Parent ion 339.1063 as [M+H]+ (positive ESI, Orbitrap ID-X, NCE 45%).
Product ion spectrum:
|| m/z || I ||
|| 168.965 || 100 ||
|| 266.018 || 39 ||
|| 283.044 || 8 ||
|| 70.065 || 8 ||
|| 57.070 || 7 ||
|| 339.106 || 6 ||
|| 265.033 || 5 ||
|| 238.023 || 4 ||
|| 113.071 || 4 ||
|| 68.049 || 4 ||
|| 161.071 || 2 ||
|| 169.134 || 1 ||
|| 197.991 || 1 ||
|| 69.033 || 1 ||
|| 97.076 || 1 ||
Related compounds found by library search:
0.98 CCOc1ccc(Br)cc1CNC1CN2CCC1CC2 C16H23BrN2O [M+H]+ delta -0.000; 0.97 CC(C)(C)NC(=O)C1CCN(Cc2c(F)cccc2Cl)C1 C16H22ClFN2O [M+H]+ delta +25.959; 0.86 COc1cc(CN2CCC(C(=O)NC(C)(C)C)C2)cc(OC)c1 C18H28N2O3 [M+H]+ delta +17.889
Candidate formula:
C16H23BrN2O
Q: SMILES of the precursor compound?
CC(C)(C)NC(=O)C1CCN(Cc2ccccc2Br)C1
